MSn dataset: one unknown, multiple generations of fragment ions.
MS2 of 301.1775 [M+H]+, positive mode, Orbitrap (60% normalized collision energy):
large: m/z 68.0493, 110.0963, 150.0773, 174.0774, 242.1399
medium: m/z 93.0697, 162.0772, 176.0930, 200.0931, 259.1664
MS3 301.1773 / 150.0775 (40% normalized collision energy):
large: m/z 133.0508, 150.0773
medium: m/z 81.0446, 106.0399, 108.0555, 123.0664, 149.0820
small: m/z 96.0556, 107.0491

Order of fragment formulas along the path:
C15H21N6O+, minus C9H13NO gives C6H8N5+
1. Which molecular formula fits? C15H20N6O
2. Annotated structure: CC(=O)N1CC2CC(C)N(c3ncnc4ncn(C)c34)C2C1
